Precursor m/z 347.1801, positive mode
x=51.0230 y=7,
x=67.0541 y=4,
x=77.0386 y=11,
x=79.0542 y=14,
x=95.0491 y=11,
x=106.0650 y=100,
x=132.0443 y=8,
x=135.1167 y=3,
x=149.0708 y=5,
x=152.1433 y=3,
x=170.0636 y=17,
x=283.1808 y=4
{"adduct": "[M+H]+", "candidate_formulas": "C9H27FN8OS2 (-1.5 ppm), C10H28FN6O2PS (+3.5 ppm), C19H26N2O2S (+3.8 ppm); 30 CHNOPSFCl formulas within 5 ppm", "formula": "C19H26N2O2S", "fragments": "170.0636 C8H12NOS+, 106.0650 C7H8N+, 95.0491 C6H7O+, 79.0542 C6H7+, 77.0386 C6H5+", "rdbe": "8", "smiles": "c1(C[S+](C)[O-])ccccc1NC(=O)NC1CC2CC1C1CCCC21", "instrument": "Orbitrap ID-X, MSn scans merged into one pseudo-MS2", "collision_energy": "stepped or merged NCE 20/30/40/60"}
